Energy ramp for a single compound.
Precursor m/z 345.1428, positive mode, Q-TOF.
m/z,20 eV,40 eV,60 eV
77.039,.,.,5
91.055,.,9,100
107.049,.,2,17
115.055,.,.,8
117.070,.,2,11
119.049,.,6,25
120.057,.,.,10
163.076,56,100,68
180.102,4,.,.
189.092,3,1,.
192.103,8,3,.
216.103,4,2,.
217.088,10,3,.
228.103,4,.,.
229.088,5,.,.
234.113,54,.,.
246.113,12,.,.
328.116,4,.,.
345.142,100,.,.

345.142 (C16H20F3N2O3+) is most intense at low collision energy but is overtaken by 91.055 (C7H7+) at high collision energy.
- How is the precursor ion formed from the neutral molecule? [M+H]+
- Give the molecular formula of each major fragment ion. 246.113 C14H16NO3+, 234.113 C13H16NO3+, 163.076 C10H11O2+, 119.049 C8H7O+, 117.070 C9H9+, 107.049 C7H7O+, 91.055 C7H7+
- Formula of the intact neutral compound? C16H19F3N2O3
- Putative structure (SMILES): O=C(NCCc1ccc2c(c1)OCCO2)C1CN(CC(F)(F)F)C1
